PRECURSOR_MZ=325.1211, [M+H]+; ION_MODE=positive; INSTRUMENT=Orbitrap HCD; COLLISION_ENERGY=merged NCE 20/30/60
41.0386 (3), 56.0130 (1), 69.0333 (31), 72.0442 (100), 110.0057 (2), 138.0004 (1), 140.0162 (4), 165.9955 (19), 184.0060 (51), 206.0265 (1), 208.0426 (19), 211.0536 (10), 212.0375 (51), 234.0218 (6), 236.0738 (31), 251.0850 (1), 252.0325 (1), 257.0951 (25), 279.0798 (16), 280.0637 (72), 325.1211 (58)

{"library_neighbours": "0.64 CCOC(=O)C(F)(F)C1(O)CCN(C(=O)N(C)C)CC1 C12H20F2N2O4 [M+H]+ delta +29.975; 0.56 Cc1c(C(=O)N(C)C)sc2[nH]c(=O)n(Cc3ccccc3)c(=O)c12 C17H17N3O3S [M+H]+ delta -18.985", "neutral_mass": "324.1144", "formula": "C15H20N2O4S", "fragments": "280.0637 C13H14NO4S+; 279.0798 C13H15N2O3S+; 257.0951 C11H17N2O3S+; 236.0738 C12H14NO2S+; 212.0375 C9H10NO3S+; 208.0426 C10H10NO2S+; 72.0442 C3H6NO+; 69.0333 C4H5O+", "smiles": "CCOC(=O)c1c(NC(=O)C2CC2)sc(C(=O)N(C)C)c1C"}
